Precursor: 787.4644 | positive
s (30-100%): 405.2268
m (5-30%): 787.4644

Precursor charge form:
[2M+Na]+
MolecularFormula:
C22H30N4O2
Q: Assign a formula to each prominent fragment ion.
405.2268 C22H30N4NaO2+
Instrument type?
Bruker timsTOF Pro 2
Collision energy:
20 eV
Collision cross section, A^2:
270.1
